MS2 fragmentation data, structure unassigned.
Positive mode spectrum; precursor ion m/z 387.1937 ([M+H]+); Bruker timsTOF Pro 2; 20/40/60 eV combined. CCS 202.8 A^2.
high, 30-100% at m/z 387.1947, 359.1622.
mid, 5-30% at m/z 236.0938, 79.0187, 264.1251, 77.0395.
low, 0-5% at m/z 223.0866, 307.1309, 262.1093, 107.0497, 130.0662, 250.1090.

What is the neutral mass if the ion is [M+H]+? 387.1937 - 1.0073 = 386.1864 Da.
82 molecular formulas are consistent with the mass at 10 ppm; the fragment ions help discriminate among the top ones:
C20H27N4O2P -1.9 ppm, 100%
C22H22N6O +2.4 ppm, 100%
C21H27ClN4O -2.4 ppm, 100%
Parsimony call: C22H22N6O (+2.4 ppm, RDBE 15) beats C20H27N4O2P, which covers the fragments equally but needs more heteroatom kinds.
Proposed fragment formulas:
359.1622 C20H19N6O+, loss of ethylene (C2H4)
264.1251 C15H14N5+, loss of C7H9NO
236.0938 C13H10N5+, loss of C9H13NO
79.0187 C5H3O+, loss of C17H20N6
77.0395 C6H5+, loss of C16H18N6O; phenyl
Taken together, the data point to O=C(C#CC1CCC1)NCCC1CN(c2ncnc3[nH]ncc23)c2ccccc21 (C22H22N6O).
